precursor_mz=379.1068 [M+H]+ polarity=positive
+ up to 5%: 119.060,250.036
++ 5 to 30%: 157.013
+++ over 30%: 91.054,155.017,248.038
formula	C16H18N4O5S
smiles	NC(=O)NC(=O)CCNC(=O)c1ccn(S(=O)(=O)c2ccc(C)cc2)c1
instrument	Bruker timsTOF Pro 2
collision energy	40 eV
ccs	195.6
